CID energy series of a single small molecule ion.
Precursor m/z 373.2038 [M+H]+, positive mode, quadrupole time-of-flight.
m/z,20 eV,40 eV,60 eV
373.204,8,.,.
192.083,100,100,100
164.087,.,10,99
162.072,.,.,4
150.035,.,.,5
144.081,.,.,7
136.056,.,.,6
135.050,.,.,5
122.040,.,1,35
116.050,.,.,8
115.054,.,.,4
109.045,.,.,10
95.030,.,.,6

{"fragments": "192.083 C11H11FNO+, 164.087 C10H11FN+, 122.040 C7H5FN+, 109.045 C7H6F+", "formula": "C20H25FN4O2", "smiles": "C1CCN(c2ccc(C(=O)NCc3c(CC)c(CC)n[nH]c3=O)cc2F)C1"}
